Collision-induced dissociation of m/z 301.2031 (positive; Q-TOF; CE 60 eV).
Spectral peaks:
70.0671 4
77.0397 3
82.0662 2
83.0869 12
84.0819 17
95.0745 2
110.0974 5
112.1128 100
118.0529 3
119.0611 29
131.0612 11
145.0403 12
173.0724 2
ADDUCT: [M+H]+
NEUTRAL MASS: 300.1950
PRECURSOR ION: C17H25N4O+
FRAGMENTS: 119.0611 C7H7N2+, 112.1128 C7H14N+, 84.0819 C5H10N+
FORMULA: C17H24N4O
GROUPS: amide, secondary amine, benzene ring, piperidine, imidazole
SMILES: CC1(CNC(=O)CCn2cnc3ccccc32)CCNCC1
